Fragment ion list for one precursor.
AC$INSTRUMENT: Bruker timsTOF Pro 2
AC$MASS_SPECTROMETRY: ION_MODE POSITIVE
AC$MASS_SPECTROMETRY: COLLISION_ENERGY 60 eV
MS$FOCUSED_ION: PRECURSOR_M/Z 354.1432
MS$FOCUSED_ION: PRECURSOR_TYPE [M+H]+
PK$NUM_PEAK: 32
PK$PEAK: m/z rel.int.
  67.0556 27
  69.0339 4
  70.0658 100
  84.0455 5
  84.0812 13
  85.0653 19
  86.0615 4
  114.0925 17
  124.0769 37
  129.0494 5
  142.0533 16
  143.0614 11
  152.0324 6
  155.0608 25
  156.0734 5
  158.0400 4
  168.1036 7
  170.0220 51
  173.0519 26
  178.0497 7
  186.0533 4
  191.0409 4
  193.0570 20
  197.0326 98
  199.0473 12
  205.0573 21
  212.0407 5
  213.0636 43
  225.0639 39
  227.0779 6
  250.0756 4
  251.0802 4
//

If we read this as [M+H]+, the neutral should be 354.1432 - 1.0073 = 353.1359 Da.
At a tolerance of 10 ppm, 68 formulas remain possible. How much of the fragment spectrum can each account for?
C18H22F2NO2P +0.9 ppm, 98%
C13H20N7O3P -1.7 ppm, 94%
C17H18F3N3O2 +2.3 ppm, 98%
C15H15N9O2 +3.0 ppm, 99%
C15H23N5OS2 +4.3 ppm, 99%
The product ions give C17H18F3N3O2 and C15H15N9O2 the same support; formula: C17H18F3N3O2 (+2.3 ppm, RDBE 9).
Formulas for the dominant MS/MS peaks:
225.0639 C11H8F3N2+, loss of C6H11NO2
213.0636 C10H8F3N2+, loss of C7H11NO2
205.0573 C11H7F2N2+, loss of C6H12FNO2
197.0326 C9H4F3N2+, loss of C8H15NO2
193.0570 C10H7F2N2+, loss of C7H12FNO2
170.0220 C8H3F3N+, loss of C9H16N2O2
155.0608 C10H7N2+, loss of C7H12F3NO2
70.0658 C4H8N+, loss of C13H11F3N2O2; pyrrolinium (proline/pyrrolidine immonium)
67.0556 C5H7+, loss of C12H12F3N3O2
Matched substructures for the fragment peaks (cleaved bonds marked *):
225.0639 *CCC(*)Nc1ccc(C#N)c(C(F)(F)F)c1
213.0636 *CC(*)Nc1ccc(C#N)c(C(F)(F)F)c1
197.0326 *C(*)Nc1ccc(C#N)c(C(F)(F)F)c1
170.0220 *c1ccc(C#N)c(C(F)(F)F)c1
The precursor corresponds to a C17H18F3N3O2 species with structure N#Cc1ccc(NC2CCN(C3CCOCC3)C2=O)cc1C(F)(F)F.
